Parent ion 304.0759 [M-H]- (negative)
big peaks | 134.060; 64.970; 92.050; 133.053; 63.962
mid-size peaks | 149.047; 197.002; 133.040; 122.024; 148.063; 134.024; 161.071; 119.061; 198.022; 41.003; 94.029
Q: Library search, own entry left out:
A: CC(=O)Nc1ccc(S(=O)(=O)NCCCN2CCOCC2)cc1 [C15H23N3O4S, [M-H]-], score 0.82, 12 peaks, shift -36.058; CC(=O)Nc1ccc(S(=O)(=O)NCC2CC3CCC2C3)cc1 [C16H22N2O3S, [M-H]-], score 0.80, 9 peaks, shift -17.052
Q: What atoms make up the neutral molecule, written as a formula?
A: C14H15N3O3S
Q: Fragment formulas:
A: 134.060 C8H8NO-, 133.053 C8H7NO-, 92.050 C6H6N-, 64.970 HO2S-, 63.962 O2S-
Q: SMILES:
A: CC(=O)Nc1ccc(S(=O)(=O)NCc2cccnc2)cc1
Q: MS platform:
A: Orbitrap ID-X
Q: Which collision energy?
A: NCE 60%
